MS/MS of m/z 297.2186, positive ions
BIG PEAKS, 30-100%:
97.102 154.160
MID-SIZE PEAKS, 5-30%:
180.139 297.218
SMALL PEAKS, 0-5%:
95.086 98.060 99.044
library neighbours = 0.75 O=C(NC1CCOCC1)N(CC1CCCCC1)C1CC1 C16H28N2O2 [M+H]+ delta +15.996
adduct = [M+H]+
candidate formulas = C14H25FN6 (-3.9 ppm), C16H28N2O3 (+4.5 ppm), C21H28O (-9.1 ppm); 11 CHNOPSFCl formulas within 10 ppm
formula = C16H28N2O3
smiles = O=C(NCC1COCCO1)N(CC1CCCCC1)C1CC1
instrument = Bruker timsTOF Pro 2
collision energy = stepped 20/40/60 eV
